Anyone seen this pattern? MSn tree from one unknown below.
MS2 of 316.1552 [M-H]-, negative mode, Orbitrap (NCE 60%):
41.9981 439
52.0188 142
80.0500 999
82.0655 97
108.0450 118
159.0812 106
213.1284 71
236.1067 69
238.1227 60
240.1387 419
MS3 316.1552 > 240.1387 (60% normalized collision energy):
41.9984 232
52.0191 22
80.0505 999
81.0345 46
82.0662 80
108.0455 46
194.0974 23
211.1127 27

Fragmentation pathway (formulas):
C18H22NO4- -(C2H4O3)-> C16H18NO-
Q: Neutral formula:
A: C18H23NO4
Q: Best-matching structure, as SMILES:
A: COCC1(C(=O)O)CCN(C(=O)c2ccc3c(c2)CCCC3)C1
